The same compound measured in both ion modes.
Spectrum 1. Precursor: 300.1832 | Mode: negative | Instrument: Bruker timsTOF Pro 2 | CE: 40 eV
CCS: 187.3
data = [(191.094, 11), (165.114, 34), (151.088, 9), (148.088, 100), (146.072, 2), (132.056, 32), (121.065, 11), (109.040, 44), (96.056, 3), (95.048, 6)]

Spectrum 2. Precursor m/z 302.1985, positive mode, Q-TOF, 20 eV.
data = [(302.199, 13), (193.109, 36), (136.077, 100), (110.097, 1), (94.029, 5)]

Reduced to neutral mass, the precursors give 301.1905 from 300.1832 as [M-H]-; 301.1912 from 302.1985 as [M+H]+.
{"formula": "C16H23N5O", "fragments": "from the [M+H]+ precursor, 193.109 C9H13N4O+, 136.077 C8H10NO+, 94.029 C5H4NO+", "smiles": "Cc1nc(C2CCCCN2C(=O)c2cccn2C(C)C)n[nH]1", "name": "2-(5-methyl-1H-1,2,4-triazol-3-yl)-1-[1-(propan-2-yl)-1H-pyrrole-2-carbonyl]piperidine"}
